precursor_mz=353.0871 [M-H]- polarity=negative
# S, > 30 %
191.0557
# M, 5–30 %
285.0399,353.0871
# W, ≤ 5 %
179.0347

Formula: C16H18O9
Fragments: 285.0399 C15H9O6-, 191.0557 C7H11O6-
Diagnostic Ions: 191.0557 = quinate
Groups: carboxylic acid, ester, phenol, alcohol, benzene ring
Smiles: O=C(C=Cc1ccc(O)c(O)c1)OC1(C(=O)O)CC(O)C(O)C(O)C1
Name: 1-Caffeoylquinic acid
Reported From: Morus alba, Cynara cardunculus, Xanthium strumarium
Instrument: Orbitrap ID-X
Collision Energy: NCE 15%
